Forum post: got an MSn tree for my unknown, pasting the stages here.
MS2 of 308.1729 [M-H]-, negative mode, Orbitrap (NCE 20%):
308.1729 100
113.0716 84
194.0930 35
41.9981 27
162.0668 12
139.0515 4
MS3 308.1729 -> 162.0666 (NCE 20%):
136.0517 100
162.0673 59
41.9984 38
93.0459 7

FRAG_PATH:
C14H22N5O3- -(C6H14N2O2)-> C8H8N3O-
formula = C14H23N5O3
smiles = COCCn1nc(C)c(NC(=O)N2CCNC(=O)C2C)c1C
